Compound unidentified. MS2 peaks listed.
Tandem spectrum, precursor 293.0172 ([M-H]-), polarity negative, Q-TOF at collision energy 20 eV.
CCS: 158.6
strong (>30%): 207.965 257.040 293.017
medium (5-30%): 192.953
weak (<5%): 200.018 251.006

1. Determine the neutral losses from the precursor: ClH (hydrogen chloride) to 257.040
2. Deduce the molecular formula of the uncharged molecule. C10H12ClFN2O3S
3. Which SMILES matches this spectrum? CNC(=O)CCNS(=O)(=O)c1ccc(F)cc1Cl
